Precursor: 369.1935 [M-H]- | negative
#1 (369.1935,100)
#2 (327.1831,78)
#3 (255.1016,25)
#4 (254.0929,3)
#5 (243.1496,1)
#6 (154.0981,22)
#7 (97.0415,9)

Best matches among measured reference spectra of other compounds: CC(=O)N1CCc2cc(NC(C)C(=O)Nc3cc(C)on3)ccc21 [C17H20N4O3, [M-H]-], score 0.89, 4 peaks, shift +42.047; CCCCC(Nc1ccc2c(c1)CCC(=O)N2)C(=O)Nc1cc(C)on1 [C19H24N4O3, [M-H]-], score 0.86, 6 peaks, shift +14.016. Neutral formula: C20H26N4O3. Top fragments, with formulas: 327.1831 C18H23N4O2-, 254.0929 C14H12N3O2-, 154.0981 C7H12N3O-, 97.0415 C4H5N2O-. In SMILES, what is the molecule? CCCCC(Nc1ccc2c(c1)CCCC(=O)N2)C(=O)Nc1cc(C)on1. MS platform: Bruker timsTOF Pro 2. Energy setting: 20 eV. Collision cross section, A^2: 205.7.
